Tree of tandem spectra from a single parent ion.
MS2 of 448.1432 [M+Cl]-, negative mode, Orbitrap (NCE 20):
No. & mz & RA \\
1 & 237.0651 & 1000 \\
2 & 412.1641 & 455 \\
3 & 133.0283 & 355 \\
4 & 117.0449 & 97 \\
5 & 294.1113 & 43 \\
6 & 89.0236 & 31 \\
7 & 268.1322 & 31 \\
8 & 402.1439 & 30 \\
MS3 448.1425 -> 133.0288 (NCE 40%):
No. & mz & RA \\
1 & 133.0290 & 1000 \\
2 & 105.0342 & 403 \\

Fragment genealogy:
C25H23ClN3O3- -(C17H18ClN3O)-> C8H5O2-
Question: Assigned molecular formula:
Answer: C25H23N3O3
Question: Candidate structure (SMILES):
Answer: CCc1cccc(C)c1NC(=O)COc1ccccc1C(=O)Nc1ccc(C#N)cc1
